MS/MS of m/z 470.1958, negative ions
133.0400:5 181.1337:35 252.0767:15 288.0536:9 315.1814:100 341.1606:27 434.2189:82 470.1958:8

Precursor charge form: [M+Cl]-. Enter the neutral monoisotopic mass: 435.2270. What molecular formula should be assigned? C24H29N5O3. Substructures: amide, urea, benzene ring, piperidine. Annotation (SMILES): O=C(Nc1ccccc1)Nc1ccc(NC(=O)N2CCCC(C(=O)NCC3CC3)C2)cc1. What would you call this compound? N3-(CYCLOPROPYLMETHYL)-N1-{4-[(PHENYLCARBAMOYL)AMINO]PHENYL}PIPERIDINE-1,3-DICARBOXAMIDE. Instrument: Orbitrap ID-X. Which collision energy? NCE 20%.
